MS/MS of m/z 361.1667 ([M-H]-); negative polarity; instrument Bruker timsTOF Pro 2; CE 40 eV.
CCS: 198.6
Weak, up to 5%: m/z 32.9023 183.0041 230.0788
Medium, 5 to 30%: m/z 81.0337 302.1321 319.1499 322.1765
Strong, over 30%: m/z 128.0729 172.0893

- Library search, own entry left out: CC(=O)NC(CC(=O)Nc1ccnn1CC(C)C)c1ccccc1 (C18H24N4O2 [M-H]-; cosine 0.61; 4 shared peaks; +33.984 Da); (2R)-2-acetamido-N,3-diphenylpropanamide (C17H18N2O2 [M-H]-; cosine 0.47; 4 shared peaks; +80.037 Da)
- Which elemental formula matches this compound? C21H22N4O2
- In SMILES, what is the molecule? CC(=O)NC(CC(=O)Nc1ccnn1Cc1ccccc1)c1ccccc1
